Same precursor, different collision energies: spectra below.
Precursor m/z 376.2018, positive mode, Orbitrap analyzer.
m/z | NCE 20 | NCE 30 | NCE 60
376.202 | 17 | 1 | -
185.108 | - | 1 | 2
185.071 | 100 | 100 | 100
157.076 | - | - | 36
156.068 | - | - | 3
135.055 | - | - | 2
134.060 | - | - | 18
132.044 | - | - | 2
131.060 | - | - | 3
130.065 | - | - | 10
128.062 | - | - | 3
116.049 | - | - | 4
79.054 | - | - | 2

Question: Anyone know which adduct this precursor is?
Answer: [M+H]+
Question: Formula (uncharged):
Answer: C23H25N3O2
Question: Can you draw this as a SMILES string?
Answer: Cc1ccn(-c2ccc(C(=O)N3CCC(COc4ccccc4)CC3)cc2)n1
